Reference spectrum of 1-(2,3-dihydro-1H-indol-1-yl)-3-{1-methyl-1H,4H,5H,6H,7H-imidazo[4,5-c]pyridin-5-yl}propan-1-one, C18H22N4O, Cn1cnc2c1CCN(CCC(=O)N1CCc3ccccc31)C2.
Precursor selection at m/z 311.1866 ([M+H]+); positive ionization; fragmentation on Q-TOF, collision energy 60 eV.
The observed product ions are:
82.0664 (3)
91.0547 (4)
94.0531 (13)
94.0658 (3)
105.0701 (2)
109.0765 (100)
115.0549 (2)
117.0579 (9)
118.0654 (14)
120.0814 (27)
121.0763 (6)
123.0920 (5)
128.0499 (23)
130.0656 (3)
132.0812 (44)
146.0606 (13)
146.0970 (2)
150.1030 (12)
174.0924 (4)
Collision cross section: 179.8
